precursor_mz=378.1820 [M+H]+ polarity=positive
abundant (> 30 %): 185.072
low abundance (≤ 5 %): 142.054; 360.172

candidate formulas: C22H23N3O3 (+2.1 ppm), C15H31F3NO2PS (-4.8 ppm), C13H26F3N3O6 (-7.0 ppm); 73 CHNOPSFCl formulas within 10 ppm
formula: C22H23N3O3
fragments: 185.072 C11H9N2O+; 142.054 C9H6N2+
smiles: COC(=O)C(C)(C)c1ccc(NC(=O)c2cc(C)n(-c3ccccc3)n2)cc1
instrument: Bruker timsTOF Pro 2
collision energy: 40 eV
ccs: 195.7
